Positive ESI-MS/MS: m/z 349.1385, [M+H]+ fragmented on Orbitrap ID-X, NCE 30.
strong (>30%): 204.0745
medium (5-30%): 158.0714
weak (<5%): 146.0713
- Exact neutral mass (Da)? 348.1310
- Formulas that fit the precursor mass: C11H21N6O5P (+0.3 ppm), C10H23ClF2N6OS (+0.5 ppm), C16H15F3N6 (+0.6 ppm), C13H22ClFN6S (+3.7 ppm); 40 CHNOPSFCl formulas within 5 ppm
- MolecularFormula: C16H15F3N6
- What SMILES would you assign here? FC(F)(F)c1cc2n(n1)CCN(Cc1nncn1-c1ccccc1)C2
